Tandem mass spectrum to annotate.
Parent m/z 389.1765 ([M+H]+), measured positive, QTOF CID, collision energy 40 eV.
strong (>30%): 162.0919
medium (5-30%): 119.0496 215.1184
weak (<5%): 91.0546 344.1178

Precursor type [M+H]+; M(neutral) = 389.1765 - 1.0073 = 388.1692 Da.
102 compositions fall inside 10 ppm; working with C18H24N6O2S (+2.8 ppm; RDBE 10).
Fragment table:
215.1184 C13H15N2O+, loss of C5H10N4OS
162.0919 C10H12NO+, loss of C8H13N5OS
119.0496 C8H7O+, loss of C10H18N6OS
91.0546 C7H7+, loss of C11H18N6O2S; benzyl/tropylium
Taken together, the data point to 2-(4-{2-[(dimethylamino)methyl]benzoyl}piperazin-1-yl)-N-(1,3,4-thiadiazol-2-yl)acetamide (C18H24N6O2S; CN(C)Cc1ccccc1C(=O)N1CCN(CC(=O)Nc2nncs2)CC1).
